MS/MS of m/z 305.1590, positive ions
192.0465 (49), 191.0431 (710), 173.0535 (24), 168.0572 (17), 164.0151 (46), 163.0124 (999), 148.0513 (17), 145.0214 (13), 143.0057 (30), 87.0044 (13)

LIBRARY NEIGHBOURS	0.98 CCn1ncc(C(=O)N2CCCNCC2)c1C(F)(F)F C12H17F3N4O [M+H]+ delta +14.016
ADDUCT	[M+H]+
NEUTRAL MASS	304.1511
FORMULA	C13H19F3N4O
SMILES	CCn1ncc(C(=O)N2CC(C)NC(C)C2)c1C(F)(F)F
INSTRUMENT	Bruker timsTOF Pro 2
COLLISION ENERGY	40 eV
CCS	169.9
